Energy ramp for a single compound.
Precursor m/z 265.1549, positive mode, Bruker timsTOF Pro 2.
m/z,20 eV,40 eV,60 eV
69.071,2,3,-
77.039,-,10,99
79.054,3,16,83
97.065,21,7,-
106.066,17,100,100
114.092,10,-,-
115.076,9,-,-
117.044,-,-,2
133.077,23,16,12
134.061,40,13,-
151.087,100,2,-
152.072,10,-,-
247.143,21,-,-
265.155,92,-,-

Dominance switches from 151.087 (C8H11N2O+) to 106.066 (C7H8N+) across the collision energy range.
How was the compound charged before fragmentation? [M+H]+. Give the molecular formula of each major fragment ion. 247.143 C14H19N2O2+, 151.087 C8H11N2O+, 134.061 C8H8NO+, 133.077 C8H9N2+, 114.092 C6H12NO+, 106.066 C7H8N+, 97.065 C6H9O+, 79.054 C6H7+. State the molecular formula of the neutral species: C14H20N2O3. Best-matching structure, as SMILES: c1(C)nc(C(=O)NC2(CCO)CCOC2)ccc1C.
